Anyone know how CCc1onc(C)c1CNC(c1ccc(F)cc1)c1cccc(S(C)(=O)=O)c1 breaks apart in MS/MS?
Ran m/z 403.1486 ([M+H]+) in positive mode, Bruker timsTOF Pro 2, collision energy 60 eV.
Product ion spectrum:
large (> 30 %): 183.0609 [C13H8F+], 184.0684 [C13H9F+], 81.0579 [C5H7N+], 80.0506
medium (5–30 %): 96.0817 [C6H10N+], 164.0632, 263.0545 [C14H12FO2S+], 79.0553, 77.0393, 94.0659, 171.0613, 68.0503 [C4H6N+], 243.0481
small (≤ 5 %): 152.0628, 199.0802, 124.0766, 199.0555
Ion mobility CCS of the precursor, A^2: 187.4
